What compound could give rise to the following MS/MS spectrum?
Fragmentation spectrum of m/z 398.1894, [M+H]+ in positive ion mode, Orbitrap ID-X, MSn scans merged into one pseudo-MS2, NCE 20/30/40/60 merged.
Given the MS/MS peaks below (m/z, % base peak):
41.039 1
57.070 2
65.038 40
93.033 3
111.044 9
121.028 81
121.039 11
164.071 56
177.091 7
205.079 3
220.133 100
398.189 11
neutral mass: 397.1824
precursor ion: C22H28N3O2S+
fragments: 220.133 C13H18NO2+, 177.091 C11H13O2+, 164.071 C9H10NO2+, 121.028 C7H5O2+, 65.038 C5H5+
formula: C22H27N3O2S
rdbe: 11
groups: amide; benzene ring; thiophene; pyrazole
smiles: CCCCOc1ccc(C(=O)NCCn2nc(C)c(-c3ccsc3)c2C)cc1
